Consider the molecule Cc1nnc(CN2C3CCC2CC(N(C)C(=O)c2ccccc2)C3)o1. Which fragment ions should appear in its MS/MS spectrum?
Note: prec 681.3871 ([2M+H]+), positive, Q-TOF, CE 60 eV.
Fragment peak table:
m/z:341.196 | abundance:2 | id:C19H25N4O2+,
m/z:257.165 | abundance:21 | id:C16H21N2O+,
m/z:206.130 | abundance:4 | id:C11H16N3O+,
m/z:176.108 | abundance:100 | id:C11H14NO+,
m/z:122.097 | abundance:3 | id:C8H12N+,
m/z:105.034 | abundance:52 | id:C7H5O+,
m/z:82.065 | abundance:46 | id:C5H8N+
CCS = 260.8
